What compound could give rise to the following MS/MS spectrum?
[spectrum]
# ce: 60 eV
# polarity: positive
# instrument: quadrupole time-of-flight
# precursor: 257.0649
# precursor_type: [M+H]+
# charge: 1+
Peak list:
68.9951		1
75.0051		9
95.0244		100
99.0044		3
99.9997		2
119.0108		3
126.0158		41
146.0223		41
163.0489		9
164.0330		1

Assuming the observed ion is [M+H]+, M is 257.0649 - 1.0073 = 256.0576 Da.
Elemental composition C10H7F3N4O (+1.7 ppm, RDBE 8), picked from 26 formulas within 10 ppm.
Here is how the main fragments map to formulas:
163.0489 C6H6F3N2+, loss of C4H2N2O
146.0223 C6H3F3N+, loss of C4H5N3O
95.0244 C4H3N2O+, loss of C6H5F3N2
Portions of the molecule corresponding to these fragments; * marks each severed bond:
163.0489 *Nc1cc(C(F)(F)F)ccn1
146.0223 *c1cc(C(F)(F)F)ccn1
95.0244 *C(=O)c1cc[nH]n1
Candidate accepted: c1c[nH]nc1C(=O)Nc1cc(C(F)(F)F)ccn1, C10H7F3N4O.
